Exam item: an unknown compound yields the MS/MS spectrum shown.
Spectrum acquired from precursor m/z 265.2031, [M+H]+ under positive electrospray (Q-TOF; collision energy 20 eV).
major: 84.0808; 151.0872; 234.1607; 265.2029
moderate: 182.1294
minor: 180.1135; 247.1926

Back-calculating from [M+H]+, 265.2031 - 1.0073 yields a neutral mass of 264.1958 Da.
Within 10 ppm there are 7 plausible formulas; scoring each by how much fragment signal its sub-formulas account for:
C11H25FN4O2 -1.3 ppm, 34%
C14H24N4O +3.1 ppm, 100%
C12H29N2O2P -3.2 ppm, 34%
C7H21FN10 +8.9 ppm, 34%
C11H28N4OS -9.7 ppm, 34%
C14H24N4O accounts for m/z 247.1926 as C14H23N4+, something the runner-up C7H21FN10 cannot do.
Chosen: C14H24N4O. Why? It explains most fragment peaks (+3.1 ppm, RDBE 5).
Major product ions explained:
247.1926 C14H23N4+, loss of water (H2O)
234.1607 C13H20N3O+, loss of methylamine (CH5N)
182.1294 C9H16N3O+, loss of C5H9N
180.1135 C9H14N3O+, loss of C5H11N
151.0872 C8H11N2O+, loss of C6H14N2
84.0808 C5H10N+, loss of C9H15N3O; tetrahydropyridinium (piperidine type)
The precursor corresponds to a C14H24N4O species with structure CNC1CCCN(C(=O)c2cc(C(C)C)n(C)n2)C1.
